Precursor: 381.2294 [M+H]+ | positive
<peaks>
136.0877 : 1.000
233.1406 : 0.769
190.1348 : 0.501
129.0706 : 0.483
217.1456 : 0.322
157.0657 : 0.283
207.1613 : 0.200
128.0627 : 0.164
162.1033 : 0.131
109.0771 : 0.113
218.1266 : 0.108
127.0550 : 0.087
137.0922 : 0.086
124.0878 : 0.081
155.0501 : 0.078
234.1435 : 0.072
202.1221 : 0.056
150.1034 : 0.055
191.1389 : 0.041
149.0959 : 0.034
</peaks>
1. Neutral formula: C22H28N4O2
2. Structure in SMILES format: CCc1cc(N2CCC(NC(=O)C3(O)CCc4ccccc4C3)CC2)ncn1
3. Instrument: Bruker timsTOF Pro 2
4. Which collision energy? 60 eV
5. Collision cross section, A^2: 197.2
